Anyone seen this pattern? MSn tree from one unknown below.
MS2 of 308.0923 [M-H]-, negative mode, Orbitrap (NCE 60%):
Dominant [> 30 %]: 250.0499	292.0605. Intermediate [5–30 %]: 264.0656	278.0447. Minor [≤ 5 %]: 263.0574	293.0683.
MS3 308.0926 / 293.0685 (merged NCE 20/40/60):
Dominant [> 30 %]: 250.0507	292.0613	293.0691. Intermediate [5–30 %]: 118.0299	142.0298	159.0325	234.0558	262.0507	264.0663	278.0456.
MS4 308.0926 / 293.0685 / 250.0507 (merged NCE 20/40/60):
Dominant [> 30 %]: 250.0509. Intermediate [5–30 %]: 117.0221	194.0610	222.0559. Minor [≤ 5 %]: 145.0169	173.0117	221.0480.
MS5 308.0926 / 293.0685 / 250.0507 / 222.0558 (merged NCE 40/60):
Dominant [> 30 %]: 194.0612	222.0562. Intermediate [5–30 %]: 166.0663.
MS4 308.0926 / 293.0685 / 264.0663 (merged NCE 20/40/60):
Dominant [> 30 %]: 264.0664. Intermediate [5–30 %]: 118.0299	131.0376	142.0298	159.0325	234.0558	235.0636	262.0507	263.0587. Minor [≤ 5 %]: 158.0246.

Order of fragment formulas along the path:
C18H14NO4-, minus CH3 gives C17H11NO4-, minus C2H3O gives C15H8NO3-, minus CO gives C14H8NO2-
C18H14NO4-, minus CH3 gives C17H11NO4-, minus CHO gives C16H10NO3-
Question: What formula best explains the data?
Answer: C18H15NO4
Question: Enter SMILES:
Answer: COc1cc2[nH]cc(C(=O)c3ccccc3)c(=O)c2cc1OC
